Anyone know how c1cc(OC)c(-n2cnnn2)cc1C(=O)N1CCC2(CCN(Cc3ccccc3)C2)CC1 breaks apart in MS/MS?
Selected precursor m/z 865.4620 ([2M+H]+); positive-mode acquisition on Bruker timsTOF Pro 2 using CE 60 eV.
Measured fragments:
Large, above 30% of base peak	175.0511	405.2303
Medium, 5-30%	91.0551 [C7H7+]	265.0981
Small, below 5%	167.1190 [C9H15N2O+]	231.1858 [C15H23N2+]	257.1657 [C16H21N2O+]	313.1666 [C17H21N4O2+]
